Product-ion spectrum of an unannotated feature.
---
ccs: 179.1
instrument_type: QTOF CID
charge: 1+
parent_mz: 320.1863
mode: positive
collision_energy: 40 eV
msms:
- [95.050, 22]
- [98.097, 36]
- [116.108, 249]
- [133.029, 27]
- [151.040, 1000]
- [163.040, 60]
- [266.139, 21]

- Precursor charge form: [M+H]+
- From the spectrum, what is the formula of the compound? C18H25NO4
- What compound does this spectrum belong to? {1-[2-(cyclopropylmethoxy)-4-methoxybenzoyl]piperidin-4-yl}methanol
- Which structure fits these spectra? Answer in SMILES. C(=O)(c1ccc(OC)cc1OCC1CC1)N1CCC(CO)CC1
